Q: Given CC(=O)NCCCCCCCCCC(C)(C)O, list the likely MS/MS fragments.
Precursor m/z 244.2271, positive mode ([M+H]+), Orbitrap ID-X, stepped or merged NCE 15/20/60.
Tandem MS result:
x: [41.0385,43.0178,55.0541,57.0698,60.0443,69.0697,72.0443,97.1012,111.1169,184.2062,226.2168]
relInt: [3,3,16,2,5,11,6,3,2,25,100]
label: ["C3H5+","C2H3O+","C4H7+","C4H9+","C2H6NO+","C5H9+","C3H6NO+","C7H13+","C8H15+","C12H26N+","C14H28NO+"]
